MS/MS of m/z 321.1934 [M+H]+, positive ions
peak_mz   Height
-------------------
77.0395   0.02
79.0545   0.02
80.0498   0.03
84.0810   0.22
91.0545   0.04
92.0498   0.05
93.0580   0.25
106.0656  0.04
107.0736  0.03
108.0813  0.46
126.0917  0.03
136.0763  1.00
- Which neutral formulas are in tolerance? C16H24N4O3 (+4.0 ppm), C10H25N8O2P (+7.2 ppm), C13H26ClFN6 (-9.5 ppm); 20 CHNOPSFCl formulas within 10 ppm
- Neutral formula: C16H24N4O3
- Inferred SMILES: CC(=O)NC1CCCN(C(=O)NCc2c(C)cc(C)[nH]c2=O)C1
- Instrument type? Bruker timsTOF Pro 2
- CE: 60 eV
